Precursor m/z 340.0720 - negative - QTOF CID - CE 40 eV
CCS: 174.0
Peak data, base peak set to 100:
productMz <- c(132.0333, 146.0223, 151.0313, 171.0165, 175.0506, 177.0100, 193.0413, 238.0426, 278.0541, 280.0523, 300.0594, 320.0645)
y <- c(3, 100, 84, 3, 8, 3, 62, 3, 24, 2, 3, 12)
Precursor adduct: [M-H]-. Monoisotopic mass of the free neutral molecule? 341.0787. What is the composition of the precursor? C15H10F4N3O2-. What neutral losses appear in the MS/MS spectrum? FH (hydrogen fluoride) to 320.0645. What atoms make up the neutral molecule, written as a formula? C15H11F4N3O2. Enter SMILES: CC(=O)Nc1ccc(F)c(NC(=O)c2cccnc2C(F)(F)F)c1.
